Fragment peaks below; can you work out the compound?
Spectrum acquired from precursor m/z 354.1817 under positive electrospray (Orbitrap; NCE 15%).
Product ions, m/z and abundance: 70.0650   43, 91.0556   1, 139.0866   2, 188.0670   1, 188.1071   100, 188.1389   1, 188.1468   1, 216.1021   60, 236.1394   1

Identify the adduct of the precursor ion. [M+H]+. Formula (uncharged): C20H23N3O3. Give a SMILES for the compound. COc1ccc(N(C)C(=O)C2CCCN2C(=O)Cc2ccccc2)cn1.
